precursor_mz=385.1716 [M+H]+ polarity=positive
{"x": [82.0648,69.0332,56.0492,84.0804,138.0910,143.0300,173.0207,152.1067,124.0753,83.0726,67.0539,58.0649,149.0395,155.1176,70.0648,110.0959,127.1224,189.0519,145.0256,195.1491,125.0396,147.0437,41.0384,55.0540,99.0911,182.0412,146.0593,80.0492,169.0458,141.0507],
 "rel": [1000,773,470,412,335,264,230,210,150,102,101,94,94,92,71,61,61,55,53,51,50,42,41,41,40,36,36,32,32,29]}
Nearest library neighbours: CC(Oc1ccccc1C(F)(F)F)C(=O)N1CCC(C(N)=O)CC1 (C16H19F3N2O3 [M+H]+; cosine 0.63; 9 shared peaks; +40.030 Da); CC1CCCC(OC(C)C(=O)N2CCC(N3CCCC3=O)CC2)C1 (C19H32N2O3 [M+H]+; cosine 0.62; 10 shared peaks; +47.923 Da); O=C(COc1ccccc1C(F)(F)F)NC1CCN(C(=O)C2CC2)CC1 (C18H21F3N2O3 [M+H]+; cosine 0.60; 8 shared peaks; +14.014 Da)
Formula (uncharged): C19H23F3N2O3
Anyone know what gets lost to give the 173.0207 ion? C11H20N2O2
Anything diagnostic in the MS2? 84.0804 = tetrahydropyridinium (piperidine type)
rdbe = 8
Does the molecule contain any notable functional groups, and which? amide, benzene ring, piperidine, trifluoromethyl
2D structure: CC(Oc1ccccc1C(F)(F)F)C(=O)N1CCC(NC(=O)C2CC2)CC1
Annotated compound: N-(1-{2-[2-(trifluoromethyl)phenoxy]propanoyl}piperidin-4-yl)cyclopropanecarboxamide
MS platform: Orbitrap ID-X
Energy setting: 60% (normalized)
